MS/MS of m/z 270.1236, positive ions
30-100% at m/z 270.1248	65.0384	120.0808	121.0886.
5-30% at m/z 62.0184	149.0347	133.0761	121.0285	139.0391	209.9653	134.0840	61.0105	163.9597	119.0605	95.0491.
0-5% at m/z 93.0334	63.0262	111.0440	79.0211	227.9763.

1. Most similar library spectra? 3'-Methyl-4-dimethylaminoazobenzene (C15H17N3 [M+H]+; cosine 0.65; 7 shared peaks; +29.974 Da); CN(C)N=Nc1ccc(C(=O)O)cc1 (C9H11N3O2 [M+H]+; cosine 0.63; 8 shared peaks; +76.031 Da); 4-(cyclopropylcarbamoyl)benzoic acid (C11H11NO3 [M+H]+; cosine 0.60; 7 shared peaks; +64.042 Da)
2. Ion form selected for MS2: [M+H]+
3. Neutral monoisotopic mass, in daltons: 269.1164
4. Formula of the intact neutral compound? C15H15N3O2
5. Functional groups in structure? carboxylic acid; aniline nitrogen; benzene ring
6. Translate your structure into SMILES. CN(C)c1ccc(N=Nc2ccc(C(=O)O)cc2)cc1
7. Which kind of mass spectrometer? Orbitrap ID-X
8. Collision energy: NCE 20/45/60 merged
